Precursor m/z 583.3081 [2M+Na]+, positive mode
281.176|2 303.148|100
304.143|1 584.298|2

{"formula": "C15H21FN2O2", "fragments": "303.148 C15H21FN2NaO2+", "instrument": "Bruker timsTOF Pro 2", "collision_energy": "20 eV", "ccs": "239.3"}
